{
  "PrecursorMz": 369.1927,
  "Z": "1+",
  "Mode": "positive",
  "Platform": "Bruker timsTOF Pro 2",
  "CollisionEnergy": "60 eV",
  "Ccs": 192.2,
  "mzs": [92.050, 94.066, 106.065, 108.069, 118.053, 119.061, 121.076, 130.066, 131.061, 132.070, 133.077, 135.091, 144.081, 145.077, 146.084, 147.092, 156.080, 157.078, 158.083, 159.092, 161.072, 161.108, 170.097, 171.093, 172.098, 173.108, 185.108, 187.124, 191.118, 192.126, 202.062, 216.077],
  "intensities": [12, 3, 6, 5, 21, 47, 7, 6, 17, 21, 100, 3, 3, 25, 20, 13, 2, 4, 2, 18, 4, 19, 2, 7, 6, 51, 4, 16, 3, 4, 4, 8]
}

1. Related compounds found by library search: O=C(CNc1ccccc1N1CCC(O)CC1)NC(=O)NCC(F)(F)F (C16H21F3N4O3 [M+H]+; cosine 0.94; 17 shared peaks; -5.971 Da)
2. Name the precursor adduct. [M+H]+
3. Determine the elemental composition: C20H24N4O3
4. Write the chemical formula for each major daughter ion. 173.108 C11H13N2+; 133.077 C8H9N2+; 119.061 C7H7N2+
5. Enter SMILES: O=C(CNc1ccccc1N1CCC(O)CC1)NC(=O)Nc1ccccc1
